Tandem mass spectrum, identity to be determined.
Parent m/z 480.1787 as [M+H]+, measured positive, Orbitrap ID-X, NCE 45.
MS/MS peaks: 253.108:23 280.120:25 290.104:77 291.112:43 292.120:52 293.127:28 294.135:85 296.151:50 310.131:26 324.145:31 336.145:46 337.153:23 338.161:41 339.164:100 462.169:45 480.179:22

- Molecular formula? C25H26ClN5O3
- What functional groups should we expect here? alcohol; aniline nitrogen; benzene ring; pyridine; morpholine; imidazole; aryl chloride
- Enter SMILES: Cc1cc(N2CCOCC2)cc2[nH]c(-c3c(NCC(O)c4cccc(Cl)c4)cc[nH]c3=O)nc12
